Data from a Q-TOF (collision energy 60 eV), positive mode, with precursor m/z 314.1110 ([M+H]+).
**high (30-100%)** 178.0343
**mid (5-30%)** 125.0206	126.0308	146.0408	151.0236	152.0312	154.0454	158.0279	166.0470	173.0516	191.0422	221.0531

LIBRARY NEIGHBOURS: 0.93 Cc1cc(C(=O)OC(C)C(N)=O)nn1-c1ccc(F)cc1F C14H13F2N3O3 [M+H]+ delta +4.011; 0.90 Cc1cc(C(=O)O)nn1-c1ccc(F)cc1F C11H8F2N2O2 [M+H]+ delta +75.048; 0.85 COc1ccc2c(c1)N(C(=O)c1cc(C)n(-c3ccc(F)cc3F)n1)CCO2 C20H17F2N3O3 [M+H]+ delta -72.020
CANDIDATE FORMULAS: C19H17ClFN (+1.2 ppm), C17H13F2N3O (+3.4 ppm), C14H20ClN3OS (+6.9 ppm); 45 CHNOPSFCl formulas within 10 ppm
FORMULA: C17H13F2N3O
FRAGMENTS: 221.0531 C11H7F2N2O+, 191.0422 C10H5F2N2+, 178.0343 C9H4F2N2+
SMILES: C#CCN(CC#C)C(=O)c1cc(C)n(-c2ccc(F)cc2F)n1
